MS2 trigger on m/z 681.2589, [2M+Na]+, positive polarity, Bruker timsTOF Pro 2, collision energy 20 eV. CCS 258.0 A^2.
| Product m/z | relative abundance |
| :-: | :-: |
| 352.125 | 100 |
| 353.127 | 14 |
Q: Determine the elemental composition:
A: C15H18F3N3O2
